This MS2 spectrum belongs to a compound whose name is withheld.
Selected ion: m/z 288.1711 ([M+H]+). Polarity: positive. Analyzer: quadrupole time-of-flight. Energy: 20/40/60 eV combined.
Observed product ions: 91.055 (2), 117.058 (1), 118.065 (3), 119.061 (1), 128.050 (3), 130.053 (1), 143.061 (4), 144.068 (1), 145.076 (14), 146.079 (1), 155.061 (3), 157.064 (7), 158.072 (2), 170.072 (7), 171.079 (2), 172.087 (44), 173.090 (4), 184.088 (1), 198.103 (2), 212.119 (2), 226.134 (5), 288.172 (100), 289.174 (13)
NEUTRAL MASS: 287.1634
PRECURSOR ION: C16H22N3O2+
FRAGMENTS: 226.134 C14H16N3+; 172.087 C10H10N3+; 170.072 C10H8N3+; 155.061 C10H7N2+; 145.076 C9H9N2+; 143.061 C9H7N2+; 128.050 C9H6N+
FORMULA: C16H21N3O2
RDBE: 8
GROUPS: alcohol, aniline nitrogen, benzene ring, piperidine, pyrimidine
SMILES: Cc1cccc2ncnc(N3CCC(OCCO)CC3)c12
